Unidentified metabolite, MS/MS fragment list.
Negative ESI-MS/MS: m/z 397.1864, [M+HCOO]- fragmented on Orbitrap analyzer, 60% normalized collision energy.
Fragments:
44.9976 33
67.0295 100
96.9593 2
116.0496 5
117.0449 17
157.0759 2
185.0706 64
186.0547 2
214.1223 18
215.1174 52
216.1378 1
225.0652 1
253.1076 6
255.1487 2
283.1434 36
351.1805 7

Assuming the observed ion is [M+HCOO]-, M is 397.1864 - 44.9982 = 352.1882 Da.
Accurate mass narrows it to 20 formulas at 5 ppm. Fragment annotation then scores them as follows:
C15H25ClN8 -2.5 ppm, 97%
C16H20N10 +2.7 ppm, 97%
C20H24N4O2 -4.9 ppm, 99%
Explained-intensity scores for C20H24N4O2 and C16H20N10 are indistinguishable; the molecular formula is C20H24N4O2 (-4.9 ppm, RDBE 11).
Main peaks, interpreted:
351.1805 C20H23N4O2-, loss of formic acid from the adduct (CH2O2)
283.1434 C17H19N2O2-, loss of C4H6N2O2
253.1076 C14H13N4O-, loss of C7H12O3
185.0706 C11H9N2O-, loss of C10H16N2O3
67.0295 C3H3N2-, loss of C18H22N2O4
The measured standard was 3,3-DIMETHYL-N-(4-{5-METHYL-4-[(1H-PYRAZOL-1-YL)METHYL]-1,3-OXAZOL-2-YL}PHENYL)BUTANAMIDE (C20H24N4O2), SMILES Cc1oc(-c2ccc(NC(=O)CC(C)(C)C)cc2)nc1Cn1cccn1.
